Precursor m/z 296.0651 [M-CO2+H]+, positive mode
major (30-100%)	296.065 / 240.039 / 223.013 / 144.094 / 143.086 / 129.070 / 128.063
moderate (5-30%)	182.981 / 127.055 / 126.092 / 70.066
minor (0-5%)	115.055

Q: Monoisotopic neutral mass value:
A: 339.0470
Q: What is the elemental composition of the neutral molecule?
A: C15H18BrNO3
Q: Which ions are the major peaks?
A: 144.094 C11H12+, 129.070 C10H9+, 128.063 C10H8+
Q: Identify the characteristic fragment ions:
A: 70.066 = pyrrolinium (proline/pyrrolidine immonium)
Q: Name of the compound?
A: 3-[2-(4-bromo-2-methylphenyl)pyrrolidin-1-yl]-2-methyl-3-oxopropanoic acid
Q: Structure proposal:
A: Cc1cc(Br)ccc1C1CCCN1C(=O)C(C)C(=O)O
Q: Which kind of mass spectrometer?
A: Bruker timsTOF Pro 2
Q: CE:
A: stepped 20/40/60 eV
Q: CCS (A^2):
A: 160.0
